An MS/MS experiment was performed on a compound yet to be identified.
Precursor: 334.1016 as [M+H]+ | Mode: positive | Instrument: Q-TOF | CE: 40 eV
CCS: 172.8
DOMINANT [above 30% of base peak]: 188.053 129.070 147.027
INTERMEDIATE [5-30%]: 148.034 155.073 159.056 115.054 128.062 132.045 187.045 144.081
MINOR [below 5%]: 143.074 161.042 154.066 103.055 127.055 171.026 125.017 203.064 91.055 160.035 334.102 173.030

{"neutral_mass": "333.0936", "formula": "C19H15N3OS", "groups": "benzene ring, thiazole", "smiles": "O=c1c2ccccc2cnn1Cc1nc(Cc2ccccc2)cs1"}
